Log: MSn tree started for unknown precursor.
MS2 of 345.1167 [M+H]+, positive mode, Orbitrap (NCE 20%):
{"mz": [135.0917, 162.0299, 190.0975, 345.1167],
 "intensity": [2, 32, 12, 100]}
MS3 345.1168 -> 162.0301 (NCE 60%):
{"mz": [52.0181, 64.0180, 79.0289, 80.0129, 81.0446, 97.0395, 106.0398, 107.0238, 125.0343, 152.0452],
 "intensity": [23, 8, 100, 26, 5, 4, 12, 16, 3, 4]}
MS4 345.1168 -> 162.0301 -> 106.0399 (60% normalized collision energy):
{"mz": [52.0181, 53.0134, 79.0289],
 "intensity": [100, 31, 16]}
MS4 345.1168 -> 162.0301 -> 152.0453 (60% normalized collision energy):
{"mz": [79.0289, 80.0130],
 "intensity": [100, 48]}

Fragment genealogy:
C14H16F3N4O3+ -(C7H12F3NO)-> C7H4N3O2+ -(C2O2)-> C5H4N3+
formula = C14H15F3N4O3
smiles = CC1(C)CN(C(=O)c2cnc3[nH]c(=O)[nH]c3c2)CC(C(F)(F)F)O1
